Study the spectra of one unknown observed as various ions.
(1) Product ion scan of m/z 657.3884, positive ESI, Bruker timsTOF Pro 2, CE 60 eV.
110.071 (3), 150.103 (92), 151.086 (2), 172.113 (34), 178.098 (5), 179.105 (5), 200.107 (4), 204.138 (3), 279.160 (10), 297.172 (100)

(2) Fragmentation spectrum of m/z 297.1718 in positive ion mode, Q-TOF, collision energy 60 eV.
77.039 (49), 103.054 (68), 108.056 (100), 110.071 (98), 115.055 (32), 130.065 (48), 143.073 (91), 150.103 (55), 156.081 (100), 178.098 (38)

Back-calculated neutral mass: 328.1906 from 657.3884 as [2M+H]+; 328.1907 from 297.1718 as [M+H-CH3OH]+.
- Provide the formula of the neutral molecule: C18H24N4O2
- Note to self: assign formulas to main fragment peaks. from the [2M+H]+ precursor, 297.172 C17H21N4O+; 279.160 C17H19N4+; 178.098 C9H12N3O+; 172.113 C12H14N+; 150.103 C8H12N3+
- Compound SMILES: COC(C)c1cccc(NC2CCCN(c3cnn(C)c3)C2=O)c1
